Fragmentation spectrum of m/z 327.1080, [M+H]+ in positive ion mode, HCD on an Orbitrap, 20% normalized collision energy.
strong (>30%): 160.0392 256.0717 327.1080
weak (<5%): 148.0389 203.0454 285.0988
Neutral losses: C2H2O (ketene) to 285.0988
Elemental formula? C16H14N4O4
Best-matching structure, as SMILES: CC(=O)N1CC(c2nc(CN3C(=O)c4ccccc4C3=O)no2)C1
Name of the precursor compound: 2-((5-(1-acetylazetidin-3-yl)-1,2,4-oxadiazol-3-yl)methyl)isoindoline-1,3-dione
